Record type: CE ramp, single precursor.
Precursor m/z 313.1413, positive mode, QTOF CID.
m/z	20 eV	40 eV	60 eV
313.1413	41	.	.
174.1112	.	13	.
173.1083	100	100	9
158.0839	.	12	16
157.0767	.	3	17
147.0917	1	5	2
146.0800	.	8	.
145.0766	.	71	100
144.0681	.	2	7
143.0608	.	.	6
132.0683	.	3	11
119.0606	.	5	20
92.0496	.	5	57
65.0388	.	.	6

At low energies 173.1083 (C11H13N2+) dominates the spectrum; 145.0766 (C9H9N2+) does so at high energies.
adduct: [M+H]+
fragments: 173.1083 C11H13N2+; 158.0839 C10H10N2+; 157.0767 C10H9N2+; 145.0766 C9H9N2+; 132.0683 C8H8N2+; 119.0606 C7H7N2+
formula: C15H16N6O2
smiles: CCn1c(C(C)Nc2ncc([N+](=O)[O-])cn2)nc2ccccc21
name: N-[1-(1-ethyl-1H-1,3-benzodiazol-2-yl)ethyl]-5-nitropyrimidin-2-amine
